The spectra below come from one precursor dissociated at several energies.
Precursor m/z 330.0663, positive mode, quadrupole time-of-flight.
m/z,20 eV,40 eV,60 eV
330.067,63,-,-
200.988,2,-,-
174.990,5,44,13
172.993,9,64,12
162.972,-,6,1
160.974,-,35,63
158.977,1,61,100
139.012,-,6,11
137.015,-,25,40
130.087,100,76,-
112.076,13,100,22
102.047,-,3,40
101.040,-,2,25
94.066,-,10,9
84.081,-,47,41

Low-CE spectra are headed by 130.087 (C6H12NO2+); high-CE spectra are headed by 158.977 (C7H5Cl2+).
1. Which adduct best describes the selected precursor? [M+H]+
2. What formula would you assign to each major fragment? 172.993 C8H7Cl2+, 158.977 C7H5Cl2+, 137.015 C8H6Cl+, 130.087 C6H12NO2+, 112.076 C6H10NO+, 102.047 C8H6+, 101.040 C8H5+, 84.081 C5H10N+
3. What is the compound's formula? C15H17Cl2NO3
4. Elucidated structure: O=C(O)C1CCN(C(=O)CCc2ccc(Cl)cc2Cl)CC1
5. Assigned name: 1-[3-(2,4-dichlorophenyl)propanoyl]piperidine-4-carboxylic acid
